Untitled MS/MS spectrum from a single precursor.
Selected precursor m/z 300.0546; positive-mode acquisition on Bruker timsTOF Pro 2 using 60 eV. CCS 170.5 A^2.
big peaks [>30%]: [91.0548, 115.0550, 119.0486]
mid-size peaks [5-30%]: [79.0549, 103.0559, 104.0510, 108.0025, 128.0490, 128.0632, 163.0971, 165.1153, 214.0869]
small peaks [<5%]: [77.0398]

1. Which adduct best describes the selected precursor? [M+H-CH3OH]+
2. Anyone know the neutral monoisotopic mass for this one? 331.0726
3. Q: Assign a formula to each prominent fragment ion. 119.0486 C8H7O+, 115.0550 C9H7+, 108.0025 C6H4S+, 91.0548 C7H7+, 77.0398 C6H5+
4. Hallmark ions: 77.0398 = phenyl
5. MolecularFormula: C13H17NO7S
6. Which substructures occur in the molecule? carboxylic acid, ester, alcohol, methoxy, sulfonamide, benzene ring
7. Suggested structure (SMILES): COC(=O)c1cccc(S(=O)(=O)NCC(C)(O)C(=O)O)c1C
